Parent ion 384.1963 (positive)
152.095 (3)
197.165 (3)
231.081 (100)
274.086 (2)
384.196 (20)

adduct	[M+H]+
neutral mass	383.1879
formula	C18H29N3O4S
smiles	CC1CCCC(NC(=O)NCCOc2ccc(NS(C)(=O)=O)cc2)CC1
instrument	Bruker timsTOF Pro 2
collision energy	20 eV
ccs	187.9
